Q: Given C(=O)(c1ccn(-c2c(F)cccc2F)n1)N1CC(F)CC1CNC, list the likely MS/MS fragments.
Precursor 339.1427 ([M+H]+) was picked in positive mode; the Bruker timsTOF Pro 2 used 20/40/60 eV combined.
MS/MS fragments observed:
207.0377[100] [C10H5F2N2O+]|308.1018[83] [C15H13F3N3O+]|339.1433[48] [C16H18F3N4O+]|179.0423[16]|152.0314[8]|139.0235[7]
321.1334[6] [C16H16F3N4+]|102.0719[6] [C5H9FN+]|113.0202[4] [C6H3F2+]|238.0796[2] [C11H10F2N3O+]
